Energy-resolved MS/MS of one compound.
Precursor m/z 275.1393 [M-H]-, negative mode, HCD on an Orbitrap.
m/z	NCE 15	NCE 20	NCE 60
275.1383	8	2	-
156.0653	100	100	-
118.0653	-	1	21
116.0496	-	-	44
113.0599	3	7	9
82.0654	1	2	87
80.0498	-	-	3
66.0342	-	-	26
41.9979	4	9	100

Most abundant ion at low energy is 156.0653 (C7H10NO3-); at high energy it is 41.9979 (CNO-).
- For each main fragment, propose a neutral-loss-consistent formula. 156.0653 C7H10NO3-, 118.0653 C8H8N-, 116.0496 C8H6N-, 82.0654 C5H8N-, 66.0342 C4H4N-, 41.9979 CNO-
- State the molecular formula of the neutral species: C15H20N2O3
- Compound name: (Indoline-1-carbonyl)-L-leucine
- Any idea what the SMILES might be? N1(C(=O)NC(CC(C)C)C(=O)O)CCc2ccccc21
